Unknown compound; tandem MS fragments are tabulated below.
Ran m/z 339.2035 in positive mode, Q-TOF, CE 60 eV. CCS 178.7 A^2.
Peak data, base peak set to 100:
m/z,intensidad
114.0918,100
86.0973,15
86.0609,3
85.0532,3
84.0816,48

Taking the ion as [M+H]+, the neutral mass is 339.2035 - 1.0073 = 338.1962 Da.
Mass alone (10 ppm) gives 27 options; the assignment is C16H26N4O4, error +2.4 ppm, RDBE 6.
Observed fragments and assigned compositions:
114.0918 C6H12NO+, loss of C10H15N3O3
86.0973 C5H12N+, loss of C11H15N3O4
86.0609 C4H8NO+, loss of C12H19N3O3
84.0816 C5H10N+, loss of C11H17N3O4
Portions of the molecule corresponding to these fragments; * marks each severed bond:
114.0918 *C1COCCN1CC
Assigned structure CCN1CCOCC1C(=O)N1CC(OCc2nnc(C(C)C)o2)C1; molecular formula C16H26N4O4.
